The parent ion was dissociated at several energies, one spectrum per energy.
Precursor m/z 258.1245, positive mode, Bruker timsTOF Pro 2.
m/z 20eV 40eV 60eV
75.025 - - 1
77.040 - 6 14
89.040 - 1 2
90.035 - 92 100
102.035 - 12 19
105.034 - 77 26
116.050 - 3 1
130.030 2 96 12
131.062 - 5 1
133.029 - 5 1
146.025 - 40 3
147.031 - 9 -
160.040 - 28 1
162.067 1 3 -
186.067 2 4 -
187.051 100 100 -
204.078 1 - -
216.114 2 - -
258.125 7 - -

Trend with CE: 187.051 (C10H7N2O2+) dominant early, 90.035 (C6H4N+) dominant late.
- Ion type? [M+H]+
- Formula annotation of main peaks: 187.051 C10H7N2O2+; 130.030 C8H4NO+; 105.034 C7H5O+; 102.035 C7H4N+; 90.035 C6H4N+; 77.040 C6H5+
- Determine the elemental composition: C14H15N3O2
- Give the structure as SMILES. Cc1nnc(-c2ccccc2C(=O)NCC2CC2)o1
